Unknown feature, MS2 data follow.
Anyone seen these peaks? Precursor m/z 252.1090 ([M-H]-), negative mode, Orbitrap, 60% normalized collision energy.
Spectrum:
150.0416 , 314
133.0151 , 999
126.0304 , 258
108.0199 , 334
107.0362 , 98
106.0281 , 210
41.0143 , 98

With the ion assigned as [M-H]-, the free molecule has mass 252.1090 + 1.0073 = 253.1163.
Considering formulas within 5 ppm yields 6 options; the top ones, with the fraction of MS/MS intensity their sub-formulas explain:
C10H18ClF2N3 +2.2 ppm, 4%
C8H17F2N5S -3.9 ppm, 4%
C10H15N5O3 -4.8 ppm, 100%
C10H15N5O3 accounts for m/z 133.0151 as C5HN4O-, something the runner-up C10H18ClF2N3 cannot do.
Taking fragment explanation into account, C10H15N5O3 ranks highest (-4.8 ppm; RDBE 6).
Breaking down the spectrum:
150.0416 C5H4N5O-, loss of C5H10O2
133.0151 C5HN4O-, loss of C5H13NO2
107.0362 C4H3N4-, loss of C6H11NO3
106.0281 C4H2N4-, loss of C6H12NO3
Compound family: Organoheterocyclic compounds > Imidazopyrimidines
The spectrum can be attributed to Omaciclovir, C10H15N5O3, Nc1nc(=O)c2ncn(CC(CO)CCO)c2[nH]1.
